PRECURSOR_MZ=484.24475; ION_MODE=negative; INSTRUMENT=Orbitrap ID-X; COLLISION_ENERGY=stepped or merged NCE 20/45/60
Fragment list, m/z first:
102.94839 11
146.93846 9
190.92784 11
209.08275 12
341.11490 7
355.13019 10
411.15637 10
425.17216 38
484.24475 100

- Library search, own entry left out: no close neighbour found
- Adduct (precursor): [M-H]-
- Neutral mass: 485.2539
- Best-fit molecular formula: C27H31N7O2
- Annotate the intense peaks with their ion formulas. 425.17216 C24H21N6O2-, 411.15637 C23H19N6O2-, 355.13019 C20H15N6O-, 209.08275 C12H9N4-
- How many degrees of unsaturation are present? 16
- Suggested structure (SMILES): C=CC(=O)Nc1cc(Nc2nccc(-c3c[nH]c4ccccc34)n2)c(OC)cc1N(C)CCN(C)C
